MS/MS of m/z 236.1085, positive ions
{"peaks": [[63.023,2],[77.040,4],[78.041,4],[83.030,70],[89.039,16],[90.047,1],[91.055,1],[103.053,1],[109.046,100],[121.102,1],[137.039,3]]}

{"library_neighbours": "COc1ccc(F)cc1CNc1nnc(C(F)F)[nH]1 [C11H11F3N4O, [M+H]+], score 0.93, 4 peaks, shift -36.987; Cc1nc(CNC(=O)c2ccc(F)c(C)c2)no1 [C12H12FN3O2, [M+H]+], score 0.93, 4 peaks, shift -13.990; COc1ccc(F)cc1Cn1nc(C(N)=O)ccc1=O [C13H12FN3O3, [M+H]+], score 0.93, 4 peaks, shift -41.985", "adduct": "[M+H-NH3]+", "candidate_formulas": "C13H17FN2O2 (+1.5 ppm), C10H18F2N2O3 (-3.1 ppm), C12H22ClFO2 (-5.8 ppm); 12 CHNOPSFCl formulas within 10 ppm", "formula": "C13H17FN2O2", "fragments": "109.046 C7H6F+; 89.039 C7H5+", "smiles": "Cc1cc(F)cc(C(=O)NC(C(N)=O)C(C)C)c1", "instrument": "Bruker timsTOF Pro 2", "collision_energy": "60 eV"}
